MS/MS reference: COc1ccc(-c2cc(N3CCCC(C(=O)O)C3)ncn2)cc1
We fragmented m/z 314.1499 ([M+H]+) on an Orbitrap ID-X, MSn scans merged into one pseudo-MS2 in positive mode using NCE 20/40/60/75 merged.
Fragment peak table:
high [over 30%]:
198.1026,226.1340,314.1499
mid [5 to 30%]:
56.0494,80.0493,116.0493,128.0704,271.1317,299.1266
low [up to 5%]:
89.0385,90.0462,144.0680,171.0916,172.0867,214.0975
